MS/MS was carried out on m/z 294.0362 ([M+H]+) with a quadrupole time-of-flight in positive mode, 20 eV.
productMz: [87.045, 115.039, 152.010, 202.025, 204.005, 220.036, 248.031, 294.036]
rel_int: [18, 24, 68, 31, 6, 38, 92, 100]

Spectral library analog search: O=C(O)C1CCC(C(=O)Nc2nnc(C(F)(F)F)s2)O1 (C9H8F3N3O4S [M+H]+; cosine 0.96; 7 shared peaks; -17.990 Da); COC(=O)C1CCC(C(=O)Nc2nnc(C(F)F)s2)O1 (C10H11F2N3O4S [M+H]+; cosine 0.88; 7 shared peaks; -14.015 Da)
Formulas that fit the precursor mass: C9H15ClF3NS2 (+0.9 ppm), C9H9F2N3O4S (+2.5 ppm), C15H4F5N (+8.6 ppm); 61 CHNOPSFCl formulas within 10 ppm
What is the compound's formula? C9H9F2N3O4S
Mass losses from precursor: CH2O2 (formic acid (or H2O + CO)) to 248.031
Compute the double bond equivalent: 6
Notes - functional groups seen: carboxylic acid, amide
Structure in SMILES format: O=C(O)C1CCC(C(=O)Nc2nnc(C(F)F)s2)O1
